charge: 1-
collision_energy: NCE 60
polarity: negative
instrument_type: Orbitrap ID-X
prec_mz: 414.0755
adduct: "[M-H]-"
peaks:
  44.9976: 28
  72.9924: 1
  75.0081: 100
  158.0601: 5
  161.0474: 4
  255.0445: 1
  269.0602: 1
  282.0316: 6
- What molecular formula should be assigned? C21H18ClNO6
- Peak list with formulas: 282.0316 C16H9ClNO2-; 75.0081 C2H3O3-; 44.9976 CHO2-
- Based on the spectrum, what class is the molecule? Benzoylindoles
- Best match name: acemetacin
- Structure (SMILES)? OC(=O)COC(=O)Cc1c(C)n(C(=O)c2ccc(Cl)cc2)c2ccc(OC)cc12
